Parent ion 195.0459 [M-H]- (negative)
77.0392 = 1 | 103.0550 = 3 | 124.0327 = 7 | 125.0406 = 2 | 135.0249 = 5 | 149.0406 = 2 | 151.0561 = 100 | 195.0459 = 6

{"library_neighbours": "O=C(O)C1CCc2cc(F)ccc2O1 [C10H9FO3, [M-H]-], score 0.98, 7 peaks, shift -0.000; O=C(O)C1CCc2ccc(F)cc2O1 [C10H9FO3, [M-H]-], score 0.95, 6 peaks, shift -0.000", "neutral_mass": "196.0536", "formula": "C10H9FO3", "precursor_ion": "C10H8FO3-", "smiles": "O=C(O)C1COc2ccc(F)cc2C1", "instrument": "Orbitrap ID-X", "collision_energy": "stepped or merged NCE 15/20/60"}
